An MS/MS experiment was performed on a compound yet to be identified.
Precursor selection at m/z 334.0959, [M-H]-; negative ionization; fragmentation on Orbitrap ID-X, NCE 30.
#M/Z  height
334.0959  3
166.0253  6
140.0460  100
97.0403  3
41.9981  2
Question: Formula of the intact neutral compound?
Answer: C16H18ClN3O3
Question: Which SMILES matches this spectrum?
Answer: CCCC(C(=O)NCc1cc(=O)[nH]c(=O)[nH]1)c1ccc(Cl)cc1
